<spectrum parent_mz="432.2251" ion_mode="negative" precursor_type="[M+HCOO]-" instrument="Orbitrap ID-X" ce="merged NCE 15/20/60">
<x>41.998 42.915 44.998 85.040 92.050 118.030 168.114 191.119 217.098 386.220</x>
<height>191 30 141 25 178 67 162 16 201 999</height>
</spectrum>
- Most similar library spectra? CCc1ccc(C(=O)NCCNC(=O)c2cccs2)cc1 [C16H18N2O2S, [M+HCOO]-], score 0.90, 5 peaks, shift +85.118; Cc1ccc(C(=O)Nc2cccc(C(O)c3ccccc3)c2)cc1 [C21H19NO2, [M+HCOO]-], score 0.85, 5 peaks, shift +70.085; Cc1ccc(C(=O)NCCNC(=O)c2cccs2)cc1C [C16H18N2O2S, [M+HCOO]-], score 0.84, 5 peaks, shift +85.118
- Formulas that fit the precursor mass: C20H29N5O3 (-0.4 ppm), C11H31FN9O3P (-0.7 ppm), C20H37NO2S2 (+0.8 ppm); 23 CHNOPSFCl formulas within 5 ppm
- Formula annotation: C20H29N5O3
- Formula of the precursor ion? C21H30N5O5-
- What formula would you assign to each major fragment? 386.220 C20H28N5O3-; 217.098 C12H13N2O2-; 41.998 CNO-
- Determine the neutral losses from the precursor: CH2O2 (formic acid from the adduct) to 386.220
- Functional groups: amide; urea; benzene ring; piperidine
- What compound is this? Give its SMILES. CC(C)(C)NC(=O)c1cccc(NC(=O)N2CCC(N3CCNC3=O)CC2)c1
